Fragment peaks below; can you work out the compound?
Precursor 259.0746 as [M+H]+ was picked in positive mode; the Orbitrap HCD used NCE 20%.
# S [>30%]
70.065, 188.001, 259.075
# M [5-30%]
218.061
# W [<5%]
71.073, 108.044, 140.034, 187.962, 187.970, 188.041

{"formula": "C10H14N2O4S", "groups": "carboxylic acid; sulfonamide; pyrrolidine", "smiles": "Cn1cc(S(=O)(=O)N2CCCC2)cc1C(=O)O"}
